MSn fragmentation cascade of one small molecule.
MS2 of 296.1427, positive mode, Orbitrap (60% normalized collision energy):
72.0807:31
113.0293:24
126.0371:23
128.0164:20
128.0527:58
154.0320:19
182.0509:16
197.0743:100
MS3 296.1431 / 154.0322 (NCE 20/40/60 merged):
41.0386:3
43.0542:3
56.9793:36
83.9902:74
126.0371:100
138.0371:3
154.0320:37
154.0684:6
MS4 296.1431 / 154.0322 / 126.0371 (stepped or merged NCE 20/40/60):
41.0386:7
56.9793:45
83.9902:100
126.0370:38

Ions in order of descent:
C14H22N3O2S+, minus C7H14N2O gives C7H8NOS+, minus CO gives C6H8NS+
{"adduct": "[M+H]+", "formula": "C14H21N3O2S", "smiles": "C1CCCN1C(=O)C(C)NC(=O)c1cnc(C(C)C)s1"}
